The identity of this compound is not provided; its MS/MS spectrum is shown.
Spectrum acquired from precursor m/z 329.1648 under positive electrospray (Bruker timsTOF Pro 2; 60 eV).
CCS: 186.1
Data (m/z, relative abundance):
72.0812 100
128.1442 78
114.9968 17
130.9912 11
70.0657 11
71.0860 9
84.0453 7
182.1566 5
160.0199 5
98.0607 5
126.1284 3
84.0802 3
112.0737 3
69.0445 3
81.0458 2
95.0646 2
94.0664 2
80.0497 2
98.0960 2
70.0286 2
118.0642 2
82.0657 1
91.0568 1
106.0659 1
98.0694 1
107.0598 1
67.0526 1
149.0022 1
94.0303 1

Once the [M+H]+ adduct is accounted for, M = 329.1648 - 1.0073 = 328.1575 Da.
Within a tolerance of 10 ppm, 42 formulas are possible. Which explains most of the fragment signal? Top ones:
C14H24N4O3S +1.9 ppm, 86%
C13H26ClFN2O4 +3.1 ppm, 82%
C12H26FN2O5P +3.6 ppm, 81%
C9H22F2N8OS -9.2 ppm, 84%
C12H23F3N4OS +9.3 ppm, 84%
Most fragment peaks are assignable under C14H24N4O3S, so it is kept (+1.9 ppm, RDBE 5).
Which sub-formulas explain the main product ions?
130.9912 C3H3N2O2S+, loss of C11H22N2O
128.1442 C8H18N+, loss of C6H7N3O3S
114.9968 C3H3N2OS+, loss of C11H22N2O2
84.0453 C4H6NO+, loss of C10H19N3O2S
72.0812 C4H10N+, loss of C10H15N3O3S
71.0860 C5H11+, loss of C9H14N4O3S
70.0657 C4H8N+, loss of C10H17N3O3S
Proposed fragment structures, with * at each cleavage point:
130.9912 *n1cc(S(*)(=O)=O)cn1
128.1442 *N(CCC(C)C)C1CC1
84.0453 *C(=O)N(*)C1CC1
72.0812 *CN(*)C1CC1
Everything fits N-cyclopropyl-N-(3-methylbutyl)-3-(4-sulfamoyl-1H-pyrazol-1-yl)propanamide, C14H24N4O3S, SMILES CC(C)CCN(C(=O)CCn1cc(S(N)(=O)=O)cn1)C1CC1.
